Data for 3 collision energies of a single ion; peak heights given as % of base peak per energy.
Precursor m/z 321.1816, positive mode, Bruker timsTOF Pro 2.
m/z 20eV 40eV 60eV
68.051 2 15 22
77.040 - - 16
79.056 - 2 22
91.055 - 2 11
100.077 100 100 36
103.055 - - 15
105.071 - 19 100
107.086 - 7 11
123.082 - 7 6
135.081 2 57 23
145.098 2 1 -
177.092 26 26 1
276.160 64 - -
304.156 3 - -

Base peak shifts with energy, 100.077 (C5H10NO+) first, then 105.071 (C8H9+) at the top of the ramp.
Question: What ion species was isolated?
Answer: [M+H]+
Question: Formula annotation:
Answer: C17H24N2O4
Question: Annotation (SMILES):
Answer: COC1CC(C(N)=O)N(C(=O)CCOc2ccc(C)c(C)c2)C1
